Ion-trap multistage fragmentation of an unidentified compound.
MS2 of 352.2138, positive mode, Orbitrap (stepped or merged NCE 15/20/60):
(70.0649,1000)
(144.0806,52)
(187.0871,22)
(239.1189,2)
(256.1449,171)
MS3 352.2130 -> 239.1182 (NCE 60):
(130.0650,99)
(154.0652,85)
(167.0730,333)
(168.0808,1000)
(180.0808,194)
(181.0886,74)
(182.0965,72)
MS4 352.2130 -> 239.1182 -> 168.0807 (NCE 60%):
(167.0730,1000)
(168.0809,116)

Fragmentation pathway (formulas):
C20H26N5O+ -(C5H11N3)-> C15H15N2O+
adduct: [M+H]+
formula: C20H25N5O
smiles: C(=O)(NCCc1c[nH]c2ccccc12)N1CCCC1c1c(C)n[nH]c1C
name: 2-(3,5-dimethyl-1H-pyrazol-4-yl)-N-[2-(1H-indol-3-yl)ethyl]pyrrolidine-1-carboxamide
